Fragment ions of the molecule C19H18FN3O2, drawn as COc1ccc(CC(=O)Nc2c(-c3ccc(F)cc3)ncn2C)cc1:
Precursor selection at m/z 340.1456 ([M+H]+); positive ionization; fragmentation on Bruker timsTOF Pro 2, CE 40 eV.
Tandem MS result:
-----
121.0654 | 100
124.0562 | 12
151.0672 | 12
165.0831 | 11
191.0861 | 34
192.0938 | 95 C10H11FN3+
218.0729 | 16 C11H9FN3O+
340.1467 | 14 C19H19FN3O2+
-----
CCS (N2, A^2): 177.5
